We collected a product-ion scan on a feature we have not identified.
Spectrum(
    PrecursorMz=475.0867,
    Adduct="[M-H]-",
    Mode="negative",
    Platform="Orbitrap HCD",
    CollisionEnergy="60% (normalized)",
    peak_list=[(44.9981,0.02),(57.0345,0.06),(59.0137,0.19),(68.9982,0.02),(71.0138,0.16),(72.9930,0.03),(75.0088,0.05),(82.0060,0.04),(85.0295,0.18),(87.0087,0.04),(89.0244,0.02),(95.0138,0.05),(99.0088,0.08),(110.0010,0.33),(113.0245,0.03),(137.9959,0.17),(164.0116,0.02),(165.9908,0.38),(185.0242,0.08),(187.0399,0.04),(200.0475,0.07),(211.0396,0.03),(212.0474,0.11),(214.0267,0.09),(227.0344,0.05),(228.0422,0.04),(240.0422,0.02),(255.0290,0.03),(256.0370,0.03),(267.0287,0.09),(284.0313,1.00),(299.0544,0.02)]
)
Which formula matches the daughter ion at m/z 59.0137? C2H3O2-. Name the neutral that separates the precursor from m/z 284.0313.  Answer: C7H11O6. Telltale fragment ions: 59.0137 = acetate or sugar cross-ring ion. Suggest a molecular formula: C22H20O12. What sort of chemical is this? Phenylpropanoids and polyketides > Flavonoids > Flavonoid glycosides. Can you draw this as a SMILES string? COc1c(OC2OC(C(=O)O)C(O)C(O)C2O)cc2oc(-c3ccccc3O)cc(=O)c2c1O.
